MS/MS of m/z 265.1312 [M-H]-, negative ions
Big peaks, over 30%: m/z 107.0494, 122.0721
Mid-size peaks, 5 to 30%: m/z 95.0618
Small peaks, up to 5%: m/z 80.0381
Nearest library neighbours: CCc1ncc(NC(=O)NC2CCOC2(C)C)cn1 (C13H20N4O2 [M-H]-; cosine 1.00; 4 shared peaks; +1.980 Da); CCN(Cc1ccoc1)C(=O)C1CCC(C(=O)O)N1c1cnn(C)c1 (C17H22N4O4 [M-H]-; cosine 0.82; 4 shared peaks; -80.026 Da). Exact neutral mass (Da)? 266.1379. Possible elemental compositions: C12H18N4O3 (+2.2 ppm), C10H20F2N4S (+3.0 ppm), C11H23ClN2O3 (-4.7 ppm); 11 CHNOPSFCl formulas within 10 ppm. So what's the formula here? C12H18N4O3. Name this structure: 1-(2-ethylpyrimidin-5-yl)-3-[3-(hydroxymethyl)oxolan-3-yl]urea. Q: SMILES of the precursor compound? CCc1ncc(NC(=O)NC2(CO)CCOC2)cn1. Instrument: Bruker timsTOF Pro 2. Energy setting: 60 eV. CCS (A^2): 164.5.
